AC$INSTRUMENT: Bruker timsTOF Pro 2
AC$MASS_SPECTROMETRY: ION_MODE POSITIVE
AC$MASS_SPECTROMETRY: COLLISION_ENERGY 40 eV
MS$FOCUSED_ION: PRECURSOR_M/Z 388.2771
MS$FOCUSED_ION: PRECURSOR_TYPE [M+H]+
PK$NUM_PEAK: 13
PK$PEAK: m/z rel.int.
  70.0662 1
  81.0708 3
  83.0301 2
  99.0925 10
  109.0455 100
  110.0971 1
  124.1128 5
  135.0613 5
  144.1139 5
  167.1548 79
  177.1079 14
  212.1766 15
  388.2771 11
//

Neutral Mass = 387.2686
Precursor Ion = C23H35FN3O+
Fragments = 212.1766 C11H22N3O+; 177.1079 C12H14F+; 167.1548 C10H19N2+; 109.0455 C7H6F+; 99.0925 C5H11N2+
Diagnostic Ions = 109.0455 = fluorobenzyl
Formula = C23H34FN3O
Rdbe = 8
Groups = amide, tertiary amine, benzene ring, piperazine, aryl fluoride
Smiles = O=C(CN1CCN(C2CCCC2)CC1)NC(c1ccc(F)cc1)C1CCCC1
